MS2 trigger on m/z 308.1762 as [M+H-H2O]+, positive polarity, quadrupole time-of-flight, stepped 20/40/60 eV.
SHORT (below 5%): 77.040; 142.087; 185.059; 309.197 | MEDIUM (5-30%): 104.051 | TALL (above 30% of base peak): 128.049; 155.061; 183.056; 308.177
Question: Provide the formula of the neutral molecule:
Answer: C19H23N3O2
Question: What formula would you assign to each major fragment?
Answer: 183.056 C11H7N2O+, 155.061 C10H7N2+, 77.040 C6H5+
Question: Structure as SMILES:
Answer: CC1(C)CN(C(=O)c2cnc(-c3ccccc3)nc2)CC(C)(C)O1
